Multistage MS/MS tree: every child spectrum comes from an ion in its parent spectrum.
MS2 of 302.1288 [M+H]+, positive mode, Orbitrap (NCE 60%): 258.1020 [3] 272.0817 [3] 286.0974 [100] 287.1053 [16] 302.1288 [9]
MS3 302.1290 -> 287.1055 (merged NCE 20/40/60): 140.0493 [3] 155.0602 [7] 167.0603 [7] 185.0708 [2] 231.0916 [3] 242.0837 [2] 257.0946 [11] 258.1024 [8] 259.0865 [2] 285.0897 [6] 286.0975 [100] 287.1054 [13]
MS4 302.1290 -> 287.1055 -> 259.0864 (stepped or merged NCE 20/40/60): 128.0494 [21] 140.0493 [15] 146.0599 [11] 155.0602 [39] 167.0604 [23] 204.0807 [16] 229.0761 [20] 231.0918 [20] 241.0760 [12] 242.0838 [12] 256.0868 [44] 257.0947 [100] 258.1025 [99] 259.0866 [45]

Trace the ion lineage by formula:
C19H16N3O+ -(CH3)-> C18H13N3O+ -(CH2N)-> C17H11N2O+
{"formula": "C19H15N3O", "np_class": "Alkaloids; Tryptophan alkaloids", "smiles": "CN1C2=C3N=c4ccccc4=C3CCN2C(=O)c2ccccc21", "name": "Dehydroevodiamine"}
